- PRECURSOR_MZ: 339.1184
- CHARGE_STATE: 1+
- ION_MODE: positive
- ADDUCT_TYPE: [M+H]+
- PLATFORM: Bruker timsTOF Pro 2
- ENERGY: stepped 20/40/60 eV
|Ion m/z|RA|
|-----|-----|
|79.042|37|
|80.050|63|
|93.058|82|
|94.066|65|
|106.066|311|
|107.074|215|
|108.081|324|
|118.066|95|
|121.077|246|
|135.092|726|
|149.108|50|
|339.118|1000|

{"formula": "C16H19FN2O3S", "smiles": "CCN(C(C)c1cccnc1)S(=O)(=O)c1ccc(F)c(OC)c1"}
